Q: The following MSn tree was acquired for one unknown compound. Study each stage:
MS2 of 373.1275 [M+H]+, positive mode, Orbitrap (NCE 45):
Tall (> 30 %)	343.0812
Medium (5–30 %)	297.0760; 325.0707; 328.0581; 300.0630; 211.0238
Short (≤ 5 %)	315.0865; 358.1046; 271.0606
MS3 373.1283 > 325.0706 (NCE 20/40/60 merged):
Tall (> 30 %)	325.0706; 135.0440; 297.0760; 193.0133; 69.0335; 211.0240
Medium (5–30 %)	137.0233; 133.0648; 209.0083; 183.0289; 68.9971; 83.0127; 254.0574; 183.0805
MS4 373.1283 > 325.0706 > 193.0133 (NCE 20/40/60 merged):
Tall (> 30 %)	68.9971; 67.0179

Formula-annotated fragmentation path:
C20H21O7+ -(C2H8O)-> C18H13O6+
Formula	C20H20O7
Class	O-methylated flavonoids
Smiles	COc1ccc(-c2cc(=O)c3c(OC)c(OC)c(OC)c(OC)c3o2)cc1
Name	Tangeretin
